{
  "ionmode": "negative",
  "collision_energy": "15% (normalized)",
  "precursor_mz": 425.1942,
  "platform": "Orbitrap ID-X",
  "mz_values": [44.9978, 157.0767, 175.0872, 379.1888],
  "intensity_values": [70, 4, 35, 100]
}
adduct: [M+HCOO]-
candidate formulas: C20H24N6O2 (-0.2 ppm), C20H32N2OS2 (+1.0 ppm), C17H30F6S (-3.3 ppm); 31 CHNOPSFCl formulas within 5 ppm
formula: C20H24N6O2
fragments: 379.1888 C20H23N6O2-, 175.0872 C10H11N2O-, 157.0767 C10H9N2-
neutral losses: CH2O2 (formic acid from the adduct) to 379.1888
smiles: c1cccc(N2CCCC2=O)c1NC(=O)NC1CCCN(c2ncccn2)C1
